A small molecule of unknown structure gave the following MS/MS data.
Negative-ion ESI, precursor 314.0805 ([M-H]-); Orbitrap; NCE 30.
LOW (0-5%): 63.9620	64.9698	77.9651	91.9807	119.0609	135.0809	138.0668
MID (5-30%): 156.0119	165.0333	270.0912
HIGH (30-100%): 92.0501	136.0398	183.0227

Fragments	183.0227 C7H7N2O2S-; 136.0398 C7H6NO2-; 92.0501 C6H6N-
Formula	C12H17N3O5S
Smiles	O=C(O)c1cccc(CCNS(=O)(=O)N2CCOCC2)n1
